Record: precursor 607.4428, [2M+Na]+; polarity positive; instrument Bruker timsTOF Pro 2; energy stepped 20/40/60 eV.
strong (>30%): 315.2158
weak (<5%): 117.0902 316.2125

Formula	C16H28N4O
Precursor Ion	C32H56N8NaO2+
